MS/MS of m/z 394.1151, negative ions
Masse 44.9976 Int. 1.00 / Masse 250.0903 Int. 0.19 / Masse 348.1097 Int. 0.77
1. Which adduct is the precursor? [M+HCOO]-
2. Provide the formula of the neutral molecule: C18H23NO2S2
3. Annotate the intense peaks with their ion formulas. 348.1097 C18H22NO2S2-; 250.0903 C13H16NO2S-
4. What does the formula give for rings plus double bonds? 8
5. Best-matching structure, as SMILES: CC(O)(CNC(=O)C1(c2cccs2)CCCC1)Cc1ccsc1
6. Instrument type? Orbitrap ID-X
7. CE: NCE 20%
